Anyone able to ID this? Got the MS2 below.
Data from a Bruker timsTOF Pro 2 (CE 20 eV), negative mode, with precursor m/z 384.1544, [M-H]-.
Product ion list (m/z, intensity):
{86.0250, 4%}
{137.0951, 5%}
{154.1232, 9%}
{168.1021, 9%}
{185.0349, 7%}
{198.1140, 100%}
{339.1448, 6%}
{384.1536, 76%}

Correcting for [M-H]-, the parent compound comes out at 384.1544 + 1.0073 = 385.1617 Da.
Mass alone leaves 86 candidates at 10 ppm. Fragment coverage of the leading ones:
C18H22F3N3O3 +0.9 ppm, 100%
C13H20FN9O4 -1.4 ppm, 100%
C16H19N9O3 +1.5 ppm, 100%
C16H19N9O3 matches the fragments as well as C18H22F3N3O3; still, the formula is C18H22F3N3O3 (+0.9 ppm, RDBE 8).
MS2 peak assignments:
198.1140 C10H16NO3-, loss of C8H5F3N2
185.0349 C10H5N2O2-, loss of C8H16F3NO
168.1021 C9H14NO2-, loss of C9H7F3N2O
154.1232 C9H16NO-, loss of C9H5F3N2O2
86.0250 C3H4NO2-, loss of C15H17F3N2O
Which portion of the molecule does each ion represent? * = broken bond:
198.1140 *C(=O)NC(CO)C(O)C1CCCCC1
168.1021 *C(=O)NC(*)C(O)C1CCCCC1
86.0250 *C(=O)NC(*)CO
Result: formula C18H22F3N3O3, SMILES C1CCC(C(O)C(CO)NC(=O)c2c(C(F)(F)F)nc3ccccn23)CC1
Note: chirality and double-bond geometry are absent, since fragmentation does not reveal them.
